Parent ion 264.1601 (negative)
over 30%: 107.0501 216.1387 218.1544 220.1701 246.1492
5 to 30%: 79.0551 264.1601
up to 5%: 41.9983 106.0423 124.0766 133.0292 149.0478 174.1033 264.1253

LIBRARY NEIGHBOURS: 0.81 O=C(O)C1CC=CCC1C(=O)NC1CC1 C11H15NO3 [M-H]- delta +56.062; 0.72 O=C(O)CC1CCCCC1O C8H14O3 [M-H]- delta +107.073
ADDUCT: [M-H]-
FORMULA: C15H23NO3
PRECURSOR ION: C15H22NO3-
FRAGMENTS: 246.1492 C15H20NO2-, 220.1701 C14H22NO-, 218.1544 C14H20NO-, 216.1387 C14H18NO-, 107.0501 C7H7O-
NEUTRAL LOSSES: H2O (water) to 246.1492, CO2 (carbon dioxide) to 220.1701, CH2O2 (formic acid (or H2O + CO)) to 218.1544
SMILES: CC1CCC(NC(=O)C2CC=CCC2C(=O)O)CC1
INSTRUMENT: Orbitrap ID-X, MSn scans merged into one pseudo-MS2
COLLISION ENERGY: stepped or merged NCE 20/30/40/60
